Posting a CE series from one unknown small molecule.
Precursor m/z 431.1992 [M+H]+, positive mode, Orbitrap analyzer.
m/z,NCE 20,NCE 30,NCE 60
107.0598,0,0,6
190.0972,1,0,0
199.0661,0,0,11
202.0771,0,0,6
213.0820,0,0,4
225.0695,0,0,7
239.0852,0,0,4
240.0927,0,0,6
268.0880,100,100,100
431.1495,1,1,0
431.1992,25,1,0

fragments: 268.0880 C15H11FN3O+
formula: C24H23FN6O
name: 1-[1-(4-FLUOROPHENYL)-3-METHYL-5-(1H-PYRROL-1-YL)-1H-PYRAZOLE-4-CARBONYL]-4-(PYRIDIN-2-YL)PIPERAZINE
smiles: c1cccnc1N1CCN(C(=O)c2c(C)nn(-c3ccc(F)cc3)c2-n2cccc2)CC1
